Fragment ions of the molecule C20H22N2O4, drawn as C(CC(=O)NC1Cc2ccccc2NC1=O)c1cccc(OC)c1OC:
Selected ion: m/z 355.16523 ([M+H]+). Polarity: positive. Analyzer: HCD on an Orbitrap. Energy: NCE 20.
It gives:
163.08662: 1.00 C9H11N2O+
151.07535: 0.39 C9H11O2+
193.08600: 0.33 C11H13O3+
165.09108: 0.14 C10H13O2+
337.15469: 0.06 C20H21N2O3+
355.16492: 0.06 C20H23N2O4+
118.06519: 0.03 C8H8N+
